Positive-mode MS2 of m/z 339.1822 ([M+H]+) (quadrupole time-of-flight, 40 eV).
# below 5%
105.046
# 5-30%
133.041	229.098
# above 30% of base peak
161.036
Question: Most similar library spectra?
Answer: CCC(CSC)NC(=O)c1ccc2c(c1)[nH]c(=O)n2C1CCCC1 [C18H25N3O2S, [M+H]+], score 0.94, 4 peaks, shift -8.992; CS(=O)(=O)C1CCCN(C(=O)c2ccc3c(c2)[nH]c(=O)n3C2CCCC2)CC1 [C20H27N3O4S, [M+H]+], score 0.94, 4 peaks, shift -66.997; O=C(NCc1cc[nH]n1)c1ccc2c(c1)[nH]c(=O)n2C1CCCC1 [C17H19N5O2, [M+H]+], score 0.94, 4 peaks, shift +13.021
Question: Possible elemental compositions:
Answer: C19H22N4O2 (+1.9 ppm), C11H26N6O4S (+3.8 ppm), C14H20F2N8 (-8.8 ppm), C17H21F3N4 (+9.1 ppm); 39 CHNOPSFCl formulas within 10 ppm
Question: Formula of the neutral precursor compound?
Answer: C19H22N4O2
Question: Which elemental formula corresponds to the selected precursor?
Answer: C19H23N4O2+
Question: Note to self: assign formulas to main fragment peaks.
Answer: 229.098 C13H13N2O2+, 161.036 C8H5N2O2+, 133.041 C7H5N2O+
Question: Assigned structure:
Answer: N#CCCN(C(=O)c1ccc2c(c1)[nH]c(=O)n2C1CCCC1)C1CC1
